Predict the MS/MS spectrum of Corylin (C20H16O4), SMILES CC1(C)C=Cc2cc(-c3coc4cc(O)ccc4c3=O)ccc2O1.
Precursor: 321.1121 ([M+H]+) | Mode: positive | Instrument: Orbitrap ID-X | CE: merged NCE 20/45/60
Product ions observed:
81.0333 (6, C5H5O+), 137.0231 (64), 183.0804 (3), 223.0754 (4), 251.0703 (3, C16H11O3+), 279.0653 (5, C17H11O4+), 305.0810 (4, C19H13O4+), 321.1121 (100, C20H17O4+)
